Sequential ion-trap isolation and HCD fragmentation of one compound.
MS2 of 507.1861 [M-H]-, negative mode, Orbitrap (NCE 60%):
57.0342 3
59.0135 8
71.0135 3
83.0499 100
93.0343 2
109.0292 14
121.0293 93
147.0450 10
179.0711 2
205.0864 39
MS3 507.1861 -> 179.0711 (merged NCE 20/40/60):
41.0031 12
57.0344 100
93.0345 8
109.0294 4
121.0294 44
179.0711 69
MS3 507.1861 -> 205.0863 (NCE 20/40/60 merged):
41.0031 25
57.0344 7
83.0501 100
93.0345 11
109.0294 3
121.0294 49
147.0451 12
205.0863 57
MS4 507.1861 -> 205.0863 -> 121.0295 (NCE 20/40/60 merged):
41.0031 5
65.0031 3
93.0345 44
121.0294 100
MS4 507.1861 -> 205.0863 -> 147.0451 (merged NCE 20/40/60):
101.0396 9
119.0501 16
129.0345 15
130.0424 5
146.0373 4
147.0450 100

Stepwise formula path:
C25H31O11- -(C15H20O8)-> C10H11O3-
C25H31O11- -(C13H18O8)-> C12H13O3- -(C5H8O)-> C7H5O2-
C25H31O11- -(C13H18O8)-> C12H13O3- -(C3H6O)-> C9H7O2-
Q: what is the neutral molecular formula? C25H32O11. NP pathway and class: Shikimates and Phenylpropanoids > Diarylheptanoids > Linear diarylheptanoids. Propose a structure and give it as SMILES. O=C(CCc1ccc(O)c(O)c1)CC(CCc1ccc(O)c(O)c1)OC1OC(CO)C(O)C(O)C1O. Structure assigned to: Hirsutanonol5-O-glucoside.
